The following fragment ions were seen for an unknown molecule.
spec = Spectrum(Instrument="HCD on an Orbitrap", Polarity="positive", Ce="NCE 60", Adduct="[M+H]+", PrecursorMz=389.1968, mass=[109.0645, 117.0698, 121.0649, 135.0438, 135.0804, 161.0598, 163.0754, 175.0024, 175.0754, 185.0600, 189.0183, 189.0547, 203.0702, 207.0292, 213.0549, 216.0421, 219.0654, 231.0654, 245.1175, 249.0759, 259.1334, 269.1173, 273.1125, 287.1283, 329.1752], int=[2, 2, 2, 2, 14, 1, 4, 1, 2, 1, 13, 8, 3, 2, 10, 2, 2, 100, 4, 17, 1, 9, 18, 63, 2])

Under [M+H]+, neutral M equals 389.1968 - 1.0073 = 388.1895 Da.
Formula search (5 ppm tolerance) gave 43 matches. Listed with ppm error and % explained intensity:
C15H28N6O4S +0.6 ppm, 40%
C22H28O6 +2.4 ppm, 100%
C10H29ClN10O2S +2.8 ppm, 71%
C20H30F2O3S +3.0 ppm, 94%
C12H26F2N6O6 +3.4 ppm, 80%
Fragment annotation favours C22H28O6, with a +2.4 ppm error and RDBE of 9.
How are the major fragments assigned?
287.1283 C17H19O4+, loss of C5H10O2
273.1125 C16H17O4+, loss of C6H12O2
269.1173 C17H17O3+, loss of C5H12O3
249.0759 C13H13O5+, loss of C9H16O
231.0654 C13H11O4+, loss of C9H18O2
213.0549 C13H9O3+, loss of C9H20O3
189.0547 C11H9O3+, loss of C11H20O3
For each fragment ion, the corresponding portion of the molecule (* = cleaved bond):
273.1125 *c1c(O)c2c(c3c1OC(C)(C)C=C3)OC(C)C(C)C2=O
Conclusion: Calolongic acid, C22H28O6, CCCC(CC(=O)O)c1c(O)c2c(c3c1OC(C)(C)C=C3)OC(C)C(C)C2=O.
